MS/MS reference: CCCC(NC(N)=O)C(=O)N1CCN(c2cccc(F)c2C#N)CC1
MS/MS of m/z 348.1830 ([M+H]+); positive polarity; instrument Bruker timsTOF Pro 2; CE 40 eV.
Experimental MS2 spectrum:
moz: 72.081 | rel_int: 38
moz: 115.087 | rel_int: 18
moz: 149.052 | rel_int: 3
moz: 151.067 | rel_int: 12
moz: 162.072 | rel_int: 16
moz: 163.067 | rel_int: 27
moz: 177.083 | rel_int: 11
moz: 189.083 | rel_int: 26
moz: 190.081 | rel_int: 6
moz: 206.109 | rel_int: 100
moz: 232.088 | rel_int: 6
Collision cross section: 261.2
